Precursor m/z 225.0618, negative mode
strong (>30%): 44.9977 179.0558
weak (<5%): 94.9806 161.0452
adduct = [M+HCOO]-
formula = C6H12O6
fragments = 179.0558 C6H11O6-
neutral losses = CH2O2 (formic acid from the adduct) to 179.0558
class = Alcohols and polyols
np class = Carbohydrates; Polyols; Cyclitols
smiles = OC1C(O)C(O)C(O)C(O)C1O
name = inositol
reported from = Glycine max, Pisum sativum, Phaseolus vulgaris, Cornus florida and 18 more
instrument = Orbitrap ID-X
collision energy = NCE 20%
